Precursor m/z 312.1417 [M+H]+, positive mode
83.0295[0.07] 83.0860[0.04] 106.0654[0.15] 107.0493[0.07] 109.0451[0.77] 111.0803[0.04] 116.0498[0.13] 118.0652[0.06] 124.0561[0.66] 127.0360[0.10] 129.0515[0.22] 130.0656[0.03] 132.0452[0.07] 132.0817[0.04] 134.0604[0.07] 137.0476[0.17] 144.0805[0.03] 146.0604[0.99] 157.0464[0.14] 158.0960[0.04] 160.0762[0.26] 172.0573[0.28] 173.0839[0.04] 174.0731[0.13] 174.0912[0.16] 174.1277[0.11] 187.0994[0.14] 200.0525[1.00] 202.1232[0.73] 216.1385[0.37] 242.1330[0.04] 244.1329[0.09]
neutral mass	311.1333
candidate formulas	C9H19F2N7OS (+1.4 ppm), C16H19F2NO3 (+3.6 ppm), C14H21F4NS (+4.3 ppm), C14H16F3N5 (-4.4 ppm), C10H21N3O8 (+5.0 ppm); 28 CHNOPSFCl formulas within 10 ppm
formula	C16H19F2NO3
fragments	200.0525 C9H8F2NO2+, 146.0604 C9H8NO+, 109.0451 C7H6F+
groups	imide; benzene ring
smiles	CCC1(CC)CC(=O)N(c2cccc(OC(F)F)c2C)C1=O
instrument	Bruker timsTOF Pro 2
collision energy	40 eV
ccs	166.9
